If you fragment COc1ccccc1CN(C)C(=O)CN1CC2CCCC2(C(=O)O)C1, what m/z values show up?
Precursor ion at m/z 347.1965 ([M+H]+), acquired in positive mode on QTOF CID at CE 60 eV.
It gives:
mz,intensity,formula
168.1029,100,C9H14NO2+
91.0555,68,C7H7+
79.0553,18,C6H7+
110.0973,17,C7H12N+
93.0708,14,C7H9+
81.0708,14,C6H9+
122.0973,12,C8H12N+
77.0395,9,C6H5+
Collision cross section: 184.0
